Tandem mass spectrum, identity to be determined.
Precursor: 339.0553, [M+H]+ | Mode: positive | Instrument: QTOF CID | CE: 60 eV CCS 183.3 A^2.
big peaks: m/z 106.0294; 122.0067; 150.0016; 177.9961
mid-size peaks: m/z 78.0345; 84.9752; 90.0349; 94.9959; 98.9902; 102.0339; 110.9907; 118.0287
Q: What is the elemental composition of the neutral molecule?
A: C16H10N4O3S
Q: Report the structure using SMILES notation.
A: O=C(Nc1cccc(-c2nnco2)c1)c1csc(-c2ccoc2)n1
